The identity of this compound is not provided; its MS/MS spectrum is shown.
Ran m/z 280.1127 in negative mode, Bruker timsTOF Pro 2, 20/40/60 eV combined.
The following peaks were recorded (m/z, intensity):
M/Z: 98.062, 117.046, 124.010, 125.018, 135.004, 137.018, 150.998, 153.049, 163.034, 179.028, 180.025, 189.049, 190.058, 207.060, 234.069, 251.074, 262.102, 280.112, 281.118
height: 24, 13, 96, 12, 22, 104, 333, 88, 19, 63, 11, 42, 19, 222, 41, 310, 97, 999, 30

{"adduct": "[M-H]-", "neutral_losses": "H2O (water) to 262.102", "formula": "C13H19N3O2S", "smiles": "CCSc1ccc(NC(=O)N2CCCC(O)C2)cn1"}
